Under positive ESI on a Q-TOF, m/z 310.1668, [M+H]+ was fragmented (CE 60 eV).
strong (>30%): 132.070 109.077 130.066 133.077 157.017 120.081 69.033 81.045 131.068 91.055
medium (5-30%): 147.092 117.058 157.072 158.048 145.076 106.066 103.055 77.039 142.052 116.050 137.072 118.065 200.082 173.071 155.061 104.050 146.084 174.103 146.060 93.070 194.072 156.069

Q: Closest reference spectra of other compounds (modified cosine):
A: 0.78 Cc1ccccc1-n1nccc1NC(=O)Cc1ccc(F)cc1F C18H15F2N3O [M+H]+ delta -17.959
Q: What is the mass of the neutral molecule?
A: 309.1590
Q: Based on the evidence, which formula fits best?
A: C17H19N5O
Q: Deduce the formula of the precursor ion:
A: C17H20N5O+
Q: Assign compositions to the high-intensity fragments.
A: 109.077 C6H9N2+, 81.045 C4H5N2+, 69.033 C4H5O+
Q: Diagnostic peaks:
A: 77.039 = phenyl
Q: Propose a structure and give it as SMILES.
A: Cc1ccccc1-n1nccc1NC(=O)CCCn1cccn1
Q: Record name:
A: N-[1-(2-methylphenyl)-1H-pyrazol-5-yl]-4-(1H-pyrazol-1-yl)butanamide
